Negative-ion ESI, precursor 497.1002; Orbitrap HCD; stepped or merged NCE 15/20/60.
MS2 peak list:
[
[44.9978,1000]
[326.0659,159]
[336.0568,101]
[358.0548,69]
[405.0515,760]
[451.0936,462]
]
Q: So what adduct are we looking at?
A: [M+HCOO]-
Q: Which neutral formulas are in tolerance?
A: C21H19F3N2O4S (+0.5 ppm), C20H21ClF4O5 (+1.4 ppm), C14H24Cl2F2N4O6 (-4.6 ppm); 184 CHNOPSFCl formulas within 5 ppm
Q: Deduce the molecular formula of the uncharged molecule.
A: C21H19F3N2O4S
Q: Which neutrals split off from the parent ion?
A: CH2O2 (formic acid from the adduct) to 451.0936
Q: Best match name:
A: Rovazolac
Q: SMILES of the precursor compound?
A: c1c(-c2ccc(-c3cc(C(F)(F)F)nn3CC(=O)OCC)cc2)cccc1S(C)(=O)=O
